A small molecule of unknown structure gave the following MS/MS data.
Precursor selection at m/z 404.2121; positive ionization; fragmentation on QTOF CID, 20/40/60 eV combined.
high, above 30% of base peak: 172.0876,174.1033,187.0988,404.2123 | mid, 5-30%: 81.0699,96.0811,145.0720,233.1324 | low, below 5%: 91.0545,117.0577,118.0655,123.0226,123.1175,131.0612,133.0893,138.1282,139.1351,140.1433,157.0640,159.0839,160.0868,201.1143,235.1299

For [M+H]+ the neutral molecule weighs 404.2121 - 1.0073 = 403.2048.
Taking C20H29N5O2S from the 79 candidates at 10 ppm (+1.6 ppm error, RDBE 9).
Interpreting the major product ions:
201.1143 C11H13N4+, loss of C9H17NO2S
187.0988 C10H11N4+, loss of C10H19NO2S
174.1033 C10H12N3+, loss of C10H18N2O2S
172.0876 C10H10N3+, loss of C10H20N2O2S
138.1282 C9H16N+, loss of C11H14N4O2S
96.0811 C6H10N+, loss of C14H20N4O2S
81.0699 C6H9+, loss of C14H21N5O2S
Product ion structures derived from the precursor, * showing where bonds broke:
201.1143 *N(C)C(C)c1ccc(-n2cncn2)cc1
174.1033 *C(C)c1ccc(-n2cncn2)cc1
172.0876 *C(C)c1ccc(-n2cncn2)cc1
138.1282 *N1CCCC2CCCCC21
It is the C20H29N5O2S compound drawn as CC(c1ccc(-n2cncn2)cc1)N(C)S(=O)(=O)N1CCCC2CCCCC21.
The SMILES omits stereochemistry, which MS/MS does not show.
